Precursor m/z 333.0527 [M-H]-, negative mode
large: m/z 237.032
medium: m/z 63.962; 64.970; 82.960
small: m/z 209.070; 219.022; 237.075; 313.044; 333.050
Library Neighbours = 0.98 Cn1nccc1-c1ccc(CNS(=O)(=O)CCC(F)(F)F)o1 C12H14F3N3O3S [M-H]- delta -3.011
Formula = C13H13F3N2O3S
Fragments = 237.032 C8H8F3N2OS-
Groups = sulfonamide; pyridine; furan; trifluoromethyl
Smiles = O=S(=O)(CCC(F)(F)F)NCc1cncc(-c2ccco2)c1
Instrument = Orbitrap ID-X
Collision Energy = NCE 15
